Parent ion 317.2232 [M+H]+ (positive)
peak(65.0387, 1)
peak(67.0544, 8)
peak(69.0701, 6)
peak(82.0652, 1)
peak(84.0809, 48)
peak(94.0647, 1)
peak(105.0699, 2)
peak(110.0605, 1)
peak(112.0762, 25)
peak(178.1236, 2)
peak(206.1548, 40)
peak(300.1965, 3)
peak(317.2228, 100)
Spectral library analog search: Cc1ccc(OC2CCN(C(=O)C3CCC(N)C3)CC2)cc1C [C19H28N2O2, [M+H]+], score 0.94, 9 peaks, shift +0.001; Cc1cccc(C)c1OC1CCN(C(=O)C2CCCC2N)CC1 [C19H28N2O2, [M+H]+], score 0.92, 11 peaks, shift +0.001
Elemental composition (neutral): C19H28N2O2
Putative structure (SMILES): Cc1cccc(C)c1OC1CCN(C(=O)C2CCC(N)C2)CC1
MS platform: Bruker timsTOF Pro 2
Energy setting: 20/40/60 eV combined
CCS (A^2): 185.8
